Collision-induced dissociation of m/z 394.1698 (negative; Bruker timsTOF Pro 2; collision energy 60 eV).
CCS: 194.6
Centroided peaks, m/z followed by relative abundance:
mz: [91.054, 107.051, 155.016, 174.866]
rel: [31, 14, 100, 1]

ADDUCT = [M+HCOO]-
PRECURSOR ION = C20H28NO5S-
FORMULA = C19H27NO3S
NAME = N-(1-{bicyclo[2.2.1]heptan-2-yl}ethyl)-3-(4-methylbenzenesulfonyl)propanamide
SMILES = Cc1ccc(S(=O)(=O)CCC(=O)NC(C)C2CC3CCC2C3)cc1
